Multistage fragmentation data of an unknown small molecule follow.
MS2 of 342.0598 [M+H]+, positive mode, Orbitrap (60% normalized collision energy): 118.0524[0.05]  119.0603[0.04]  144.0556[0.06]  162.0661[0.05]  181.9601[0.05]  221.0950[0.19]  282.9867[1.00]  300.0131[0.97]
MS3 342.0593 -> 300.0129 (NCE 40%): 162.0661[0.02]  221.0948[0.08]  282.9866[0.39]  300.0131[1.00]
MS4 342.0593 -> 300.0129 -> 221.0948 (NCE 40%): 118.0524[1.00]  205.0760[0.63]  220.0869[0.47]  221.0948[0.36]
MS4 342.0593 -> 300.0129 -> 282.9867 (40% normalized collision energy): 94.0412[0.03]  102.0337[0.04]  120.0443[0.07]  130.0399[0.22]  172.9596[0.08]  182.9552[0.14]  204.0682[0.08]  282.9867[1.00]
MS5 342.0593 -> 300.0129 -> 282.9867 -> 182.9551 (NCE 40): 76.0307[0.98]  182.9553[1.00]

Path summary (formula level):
C17H17BrN3+ -(C3H6)-> C14H11BrN3+ -(Br)-> C14H11N3+
C17H17BrN3+ -(C3H6)-> C14H11BrN3+ -(H3N)-> C14H8BrN2+
1. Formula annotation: C17H16BrN3
2. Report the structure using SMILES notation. CC(C)Nc1nc(-c2ccc(Br)cc2)nc2ccccc12
